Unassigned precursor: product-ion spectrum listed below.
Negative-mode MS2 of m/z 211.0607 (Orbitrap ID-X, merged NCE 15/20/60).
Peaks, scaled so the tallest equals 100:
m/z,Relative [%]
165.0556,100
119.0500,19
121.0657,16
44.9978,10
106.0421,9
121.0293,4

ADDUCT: [M+HCOO]-
FORMULA: C9H10O3
SMILES: O=C(O)CCc1cccc(O)c1
